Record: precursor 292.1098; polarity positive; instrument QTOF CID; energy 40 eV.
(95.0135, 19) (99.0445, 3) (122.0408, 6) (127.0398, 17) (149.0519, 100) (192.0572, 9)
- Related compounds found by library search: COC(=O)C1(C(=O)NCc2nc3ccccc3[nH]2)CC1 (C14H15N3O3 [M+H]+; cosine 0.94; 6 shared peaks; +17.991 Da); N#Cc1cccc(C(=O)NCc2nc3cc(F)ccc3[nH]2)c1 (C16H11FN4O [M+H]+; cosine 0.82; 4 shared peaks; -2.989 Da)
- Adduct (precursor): [M+H]+
- Formula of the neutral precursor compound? C14H14FN3O3
- Determine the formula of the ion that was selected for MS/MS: C14H15FN3O3+
- SMILES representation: COC(=O)C1(C(=O)NCc2nc3cc(F)ccc3[nH]2)CC1
